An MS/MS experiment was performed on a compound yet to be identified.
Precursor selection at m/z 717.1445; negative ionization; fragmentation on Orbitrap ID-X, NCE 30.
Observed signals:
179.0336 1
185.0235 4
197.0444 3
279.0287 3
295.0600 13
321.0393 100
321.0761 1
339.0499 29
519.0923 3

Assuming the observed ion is [M-H]-, M is 717.1445 + 1.0073 = 718.1518 Da.
Of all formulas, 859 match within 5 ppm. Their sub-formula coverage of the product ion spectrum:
C35H33F3O9S2 0.0 ppm, 100%
C29H27FN6O15 -0.1 ppm, 100%
C25H23F5N10O10 -0.1 ppm, 100%
C36H30O16 -2.2 ppm, 100%
Result: C36H30O16 (-2.2 ppm, RDBE 22). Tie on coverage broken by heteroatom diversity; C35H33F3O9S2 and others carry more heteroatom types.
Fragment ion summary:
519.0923 C27H19O11-, loss of C9H10O5
339.0499 C18H11O7-, loss of C18H18O9
321.0393 C18H9O6-, loss of C18H20O10
295.0600 C17H11O5-, loss of C19H18O11
185.0235 C11H5O3-, loss of C25H24O13
Suggested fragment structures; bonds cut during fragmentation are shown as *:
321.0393 *C(=O)C=Cc1ccc(O)c(O)c1C(=Cc1ccc(O)c(O)c1)C(*)=O
Source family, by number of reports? Lamiaceae
Conclusion: Salvianolic acid E, C36H30O16, O=C(C=Cc1ccc(O)c(O)c1C(=Cc1ccc(O)c(O)c1)C(=O)OC(Cc1ccc(O)c(O)c1)C(=O)O)OC(Cc1ccc(O)c(O)c1)C(=O)O.
